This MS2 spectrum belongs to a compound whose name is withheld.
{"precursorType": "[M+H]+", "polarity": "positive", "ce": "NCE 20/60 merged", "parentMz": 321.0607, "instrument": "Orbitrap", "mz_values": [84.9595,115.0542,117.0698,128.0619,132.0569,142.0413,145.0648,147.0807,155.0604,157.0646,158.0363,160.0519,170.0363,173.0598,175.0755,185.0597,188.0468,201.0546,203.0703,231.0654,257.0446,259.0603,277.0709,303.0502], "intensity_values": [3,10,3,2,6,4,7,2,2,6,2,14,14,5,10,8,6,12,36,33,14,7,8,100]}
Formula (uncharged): C15H12O8
Give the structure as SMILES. COc1cc(O)c(C(=O)O)c(-c2c(C)cc(C(=O)O)oc2=O)c1
What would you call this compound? alternarian acid
